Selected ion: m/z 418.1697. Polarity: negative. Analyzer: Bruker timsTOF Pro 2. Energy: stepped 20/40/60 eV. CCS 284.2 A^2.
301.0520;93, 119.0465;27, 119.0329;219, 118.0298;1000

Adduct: [M+Cl]-
Formula: C22H26FN3O2
Fragments: 118.0298 C7H4NO-
Smiles: CC(=O)NCC1CCCN(C(C(=O)Nc2ccc(F)cc2)c2ccccc2)C1
